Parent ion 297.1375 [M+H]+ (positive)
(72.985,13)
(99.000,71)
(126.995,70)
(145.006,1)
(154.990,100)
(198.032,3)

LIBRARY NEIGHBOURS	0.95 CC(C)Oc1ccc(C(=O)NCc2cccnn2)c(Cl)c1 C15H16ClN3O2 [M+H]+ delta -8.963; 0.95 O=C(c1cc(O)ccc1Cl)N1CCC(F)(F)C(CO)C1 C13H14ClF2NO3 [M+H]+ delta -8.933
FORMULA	C15H21ClN2O2
FRAGMENTS	198.032 C9H9ClNO2+; 154.990 C7H4ClO2+; 126.995 C6H4ClO+; 99.000 C5H4Cl+
GROUPS	amide, phenol, tertiary amine, benzene ring, aryl chloride
SMILES	O=C(NCCN1CCCCCC1)c1cc(O)ccc1Cl
INSTRUMENT	Bruker timsTOF Pro 2
COLLISION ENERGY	60 eV
CCS	170.1
